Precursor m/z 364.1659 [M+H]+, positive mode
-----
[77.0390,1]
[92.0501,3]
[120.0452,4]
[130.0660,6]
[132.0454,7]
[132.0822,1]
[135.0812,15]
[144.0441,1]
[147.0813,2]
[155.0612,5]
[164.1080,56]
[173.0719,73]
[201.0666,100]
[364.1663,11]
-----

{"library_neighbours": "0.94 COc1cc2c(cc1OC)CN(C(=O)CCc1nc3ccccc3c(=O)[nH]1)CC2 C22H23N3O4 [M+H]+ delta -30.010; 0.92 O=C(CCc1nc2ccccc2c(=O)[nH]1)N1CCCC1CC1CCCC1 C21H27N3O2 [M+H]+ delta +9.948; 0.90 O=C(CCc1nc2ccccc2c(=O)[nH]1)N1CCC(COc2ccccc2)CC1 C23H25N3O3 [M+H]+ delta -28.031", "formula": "C21H21N3O3", "precursor_ion": "C21H22N3O3+", "rdbe": "13", "name": "2-[3-(7-methoxy-1,2,3,4-tetrahydroisoquinolin-2-yl)-3-oxopropyl]-3,4-dihydroquinazolin-4-one", "smiles": "COc1ccc2c(c1)CN(C(=O)CCc1nc3ccccc3c(=O)[nH]1)CC2", "instrument": "Bruker timsTOF Pro 2", "collision_energy": "20/40/60 eV combined", "ccs": "193.3"}
